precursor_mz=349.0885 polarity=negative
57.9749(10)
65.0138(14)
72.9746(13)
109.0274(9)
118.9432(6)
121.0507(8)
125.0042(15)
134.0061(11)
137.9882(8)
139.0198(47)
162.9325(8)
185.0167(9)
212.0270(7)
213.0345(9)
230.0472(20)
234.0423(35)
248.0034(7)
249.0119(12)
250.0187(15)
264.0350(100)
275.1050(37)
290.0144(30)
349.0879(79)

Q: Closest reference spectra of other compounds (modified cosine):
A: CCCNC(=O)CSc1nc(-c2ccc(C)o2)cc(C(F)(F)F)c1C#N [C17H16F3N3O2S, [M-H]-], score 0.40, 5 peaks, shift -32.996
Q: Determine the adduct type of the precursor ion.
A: [M-H]-
Q: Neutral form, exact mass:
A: 350.0968
Q: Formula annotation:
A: C16H19ClN4OS
Q: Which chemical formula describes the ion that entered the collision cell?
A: C16H18ClN4OS-
Q: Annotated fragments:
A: 290.0144 C13H9ClN3OS-; 72.9746 C2HOS-; 57.9749 CNS-
Q: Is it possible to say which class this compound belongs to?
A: Aryl thioethers
Q: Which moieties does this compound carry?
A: amide; thioether; benzene ring; pyrimidine; aryl chloride
Q: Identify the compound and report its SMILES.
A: CCCNC(=O)CSc1cc(NCc2ccc(Cl)cc2)ncn1
Q: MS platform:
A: Orbitrap ID-X
Q: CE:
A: NCE 20/30/60 merged
